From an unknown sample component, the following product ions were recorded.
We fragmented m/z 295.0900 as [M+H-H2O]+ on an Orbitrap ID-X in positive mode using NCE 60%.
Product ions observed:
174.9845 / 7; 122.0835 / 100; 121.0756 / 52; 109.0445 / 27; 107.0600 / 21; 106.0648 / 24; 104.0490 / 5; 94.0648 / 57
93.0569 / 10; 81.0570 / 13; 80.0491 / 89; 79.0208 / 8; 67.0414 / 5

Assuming [M+H-H2O]+, what neutral mass results? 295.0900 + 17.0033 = 312.0933 Da.
My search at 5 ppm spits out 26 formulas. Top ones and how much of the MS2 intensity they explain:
C11H15F3N2O5 -0.1 ppm, 97%
C8H18FN6O2PS -0.2 ppm, 98%
C14H17FN2O3S -3.5 ppm, 100%
C14H14F2N2O4 +3.6 ppm, 97%
Fragment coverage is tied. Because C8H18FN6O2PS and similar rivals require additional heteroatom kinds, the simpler C14H17FN2O3S is chosen (-3.5 ppm; RDBE 7).
Breaking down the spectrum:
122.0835 C7H10N2+, loss of C7H6FO2S
121.0756 C7H9N2+, loss of C7H7FO2S
109.0445 C7H6F+, loss of C7H10N2O2S; fluorobenzyl
107.0600 C6H7N2+, loss of C8H9FO2S
106.0648 C7H8N+, loss of C7H8FNO2S
94.0648 C6H8N+, loss of C8H8FNO2S
93.0569 C6H7N+, loss of C8H9FNO2S
81.0570 C5H7N+, loss of C9H9FNO2S
80.0491 C5H6N+, loss of C9H10FNO2S
Substructures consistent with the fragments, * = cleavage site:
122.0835 *NCC(*)c1cccn1C
121.0756 *NCC(*)c1cccn1C
109.0445 *c1ccc(F)cc1C
106.0648 *CC(*)c1cccn1C
With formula C14H17FN2O3S, the structure that explains the spectrum is Cc1cc(F)ccc1S(=O)(=O)NCC(O)c1cccn1C.
